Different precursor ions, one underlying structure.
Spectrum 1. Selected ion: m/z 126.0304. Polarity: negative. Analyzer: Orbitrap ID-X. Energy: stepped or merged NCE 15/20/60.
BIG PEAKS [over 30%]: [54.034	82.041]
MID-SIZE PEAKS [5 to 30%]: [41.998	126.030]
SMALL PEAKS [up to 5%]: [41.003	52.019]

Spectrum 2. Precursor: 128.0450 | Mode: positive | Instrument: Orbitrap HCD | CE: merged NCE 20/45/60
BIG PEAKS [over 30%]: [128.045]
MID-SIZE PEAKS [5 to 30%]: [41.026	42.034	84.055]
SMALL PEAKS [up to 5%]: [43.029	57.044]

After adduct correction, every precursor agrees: 127.0377 from 126.0304 as [M-H]-; 127.0377 from 128.0450 as [M+H]+.
formula: C4H5N3O2
fragments: from the [M+H]+ precursor, 84.055 C3H6N3+
smiles: Cn1nncc1C(=O)O
